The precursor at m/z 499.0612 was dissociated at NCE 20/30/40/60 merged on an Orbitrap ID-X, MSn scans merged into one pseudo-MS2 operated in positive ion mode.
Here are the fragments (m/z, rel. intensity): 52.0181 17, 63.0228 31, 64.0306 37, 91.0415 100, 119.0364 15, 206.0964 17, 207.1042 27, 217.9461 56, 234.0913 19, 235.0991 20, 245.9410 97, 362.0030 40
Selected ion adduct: [M+H]+
Q: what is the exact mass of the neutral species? 498.0553
Precursor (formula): C22H20IN4O2+
Fragment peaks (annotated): 245.9410 C7H5INO+; 217.9461 C6H5IN+; 91.0415 C6H5N+
What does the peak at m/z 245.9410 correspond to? C7H5INO+
If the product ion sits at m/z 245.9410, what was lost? C15H15N3O
MolecularFormula: C22H19IN4O2
Unsaturation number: 15
Substructure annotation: amide; lactam; aniline nitrogen; benzene ring; pyridine
Write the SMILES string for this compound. Cc1ccc(C2Nc3ccc(I)cc3C(=O)N2NC(=O)c2ccncc2)c(C)c1
